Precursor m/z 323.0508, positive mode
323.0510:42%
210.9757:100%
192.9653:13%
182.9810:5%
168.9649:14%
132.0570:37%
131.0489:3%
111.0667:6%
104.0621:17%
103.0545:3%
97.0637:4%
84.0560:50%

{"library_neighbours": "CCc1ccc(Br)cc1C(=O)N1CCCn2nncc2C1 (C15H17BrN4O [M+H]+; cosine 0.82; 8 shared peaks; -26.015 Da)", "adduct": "[M+H]+", "formula": "C13H15BrN4O", "groups": "amide, benzene ring, aryl bromide", "smiles": "CCc1ccc(Br)cc1C(=O)NCc1cnnn1C", "name": "5-bromo-2-ethyl-N-[(1-methyl-1H-1,2,3-triazol-5-yl)methyl]benzamide", "instrument": "Bruker timsTOF Pro 2", "collision_energy": "40 eV", "ccs": "172.7"}
